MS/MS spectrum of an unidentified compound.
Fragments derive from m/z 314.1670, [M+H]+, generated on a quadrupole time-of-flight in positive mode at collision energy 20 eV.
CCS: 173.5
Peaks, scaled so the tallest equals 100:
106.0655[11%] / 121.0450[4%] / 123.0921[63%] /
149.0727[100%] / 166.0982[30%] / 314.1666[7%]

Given [M+H]+, one obtains M = 314.1670 - 1.0073 = 313.1597 Da.
Taking C18H20FN3O from the 27 candidates at 10 ppm (+2.2 ppm error, RDBE 10).
Explained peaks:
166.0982 C8H12N3O+, loss of C10H9F
149.0727 C8H9N2O+, loss of C10H12FN
123.0921 C7H11N2+, loss of C11H10FNO
121.0450 C8H6F+, loss of C10H15N3O
106.0655 C7H8N+, loss of C11H13FN2O
These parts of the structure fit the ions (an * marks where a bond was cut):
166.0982 *NC(=O)NCCc1ccccn1
149.0727 *C(=O)NCCc1ccccn1
123.0921 *NCCc1ccccn1
106.0655 *CCc1ccccn1
Answer: C18H20FN3O, O=C(NCCc1ccccn1)NC1(c2ccc(F)cc2)CCC1
